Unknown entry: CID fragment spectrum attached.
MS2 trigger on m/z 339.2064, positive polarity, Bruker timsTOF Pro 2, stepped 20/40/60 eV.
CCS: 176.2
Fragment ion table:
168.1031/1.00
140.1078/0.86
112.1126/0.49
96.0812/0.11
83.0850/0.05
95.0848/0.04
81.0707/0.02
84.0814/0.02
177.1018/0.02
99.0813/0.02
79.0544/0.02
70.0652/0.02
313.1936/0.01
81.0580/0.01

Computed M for [M+H]+: 339.2064 - 1.0073 = 338.1991
There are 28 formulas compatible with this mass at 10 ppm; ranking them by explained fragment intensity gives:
C11H24F2N8O2 +0.3 ppm, 100%
C21H26N2O2 -0.9 ppm, 100%
C16H27ClN6 +1.6 ppm, 100%
C14H26N8S -2.9 ppm, 100%
C14H23FN8O +3.7 ppm, 100%
Coverage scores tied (C21H26N2O2, C16H27ClN6); formula set to C21H26N2O2 (-0.9 ppm, RDBE 10).
Can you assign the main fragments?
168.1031 C9H14NO2+, loss of C12H13N
140.1078 C8H14NO+, loss of C13H13NO
112.1126 C7H14N+, loss of C14H13NO2
96.0812 C6H10N+, loss of C15H17NO2
95.0848 C7H11+, loss of C14H16N2O2
83.0850 C6H11+, loss of C15H16N2O2
Structural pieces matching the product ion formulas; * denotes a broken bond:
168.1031 *C(=O)CN1CCCCCCC1=O
140.1078 *CN1CCCCCCC1=O
83.0850 *CCCCCC*
The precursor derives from N-[2-(naphthalen-2-yl)ethyl]-2-(2-oxoazocan-1-yl)acetamide (C21H26N2O2), SMILES O=C(CN1CCCCCCC1=O)NCCc1ccc2ccccc2c1.
